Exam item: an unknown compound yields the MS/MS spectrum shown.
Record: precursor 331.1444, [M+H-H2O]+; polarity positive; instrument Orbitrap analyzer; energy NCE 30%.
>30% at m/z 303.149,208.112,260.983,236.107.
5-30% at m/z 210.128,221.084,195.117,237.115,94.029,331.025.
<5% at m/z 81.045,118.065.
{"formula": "C21H20N2O3", "smiles": "Cc1ccc(C(O)(C(=O)NN=Cc2ccco2)c2ccc(C)cc2)cc1"}
